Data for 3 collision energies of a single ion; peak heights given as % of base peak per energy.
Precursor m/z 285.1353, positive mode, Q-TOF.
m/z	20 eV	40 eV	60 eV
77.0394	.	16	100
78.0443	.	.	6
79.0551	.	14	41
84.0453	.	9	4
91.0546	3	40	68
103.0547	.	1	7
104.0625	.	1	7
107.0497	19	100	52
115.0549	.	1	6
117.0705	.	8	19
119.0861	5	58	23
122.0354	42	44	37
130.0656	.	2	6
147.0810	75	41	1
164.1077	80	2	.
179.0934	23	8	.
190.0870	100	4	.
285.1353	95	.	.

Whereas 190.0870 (C11H12NO2+) is the most intense fragment under gentle conditions, 77.0394 (C6H5+) prevails under harsh ones.
Adduct: [M+H]+
Fragments: 190.0870 C11H12NO2+; 179.0934 C8H11N4O+; 164.1077 C10H14NO+; 147.0810 C10H11O+; 122.0354 C5H4N3O+; 119.0861 C9H11+; 117.0705 C9H9+; 107.0497 C7H7O+
Formula: C15H16N4O2
Smiles: CC1COc2ccccc2CN1C(=O)Nc1cccnn1
